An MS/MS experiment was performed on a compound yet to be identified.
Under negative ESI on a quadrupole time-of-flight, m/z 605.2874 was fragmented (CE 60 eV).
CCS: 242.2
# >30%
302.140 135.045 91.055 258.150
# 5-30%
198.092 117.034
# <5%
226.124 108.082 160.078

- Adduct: [2M-H]-
- Provide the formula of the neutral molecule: C17H21NO4
- Predicted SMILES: COC1CC(NC(=O)Cc2cccc(C(=O)O)c2)C12CCC2
- Common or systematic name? 3-[({3-methoxyspiro[3.3]heptan-1-yl}carbamoyl)methyl]benzoic acid
